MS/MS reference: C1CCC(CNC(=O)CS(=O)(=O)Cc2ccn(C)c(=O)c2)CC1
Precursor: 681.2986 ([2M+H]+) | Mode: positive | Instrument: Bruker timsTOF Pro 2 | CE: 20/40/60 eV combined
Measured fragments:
| m/z | rel. int. | ion |
|---|---|---|
| 136.076 | 65 |  |
| 155.016 | 35 |  |
| 164.071 | 79 |  |
| 277.190 | 23 |  |
| 341.153 | 999 | C16H25N2O4S+ |
